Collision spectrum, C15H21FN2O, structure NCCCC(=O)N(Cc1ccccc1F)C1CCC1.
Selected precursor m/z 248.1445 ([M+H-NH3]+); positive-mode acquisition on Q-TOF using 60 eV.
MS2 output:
strong (>30%): 83.029 109.045
medium (5-30%): 89.039
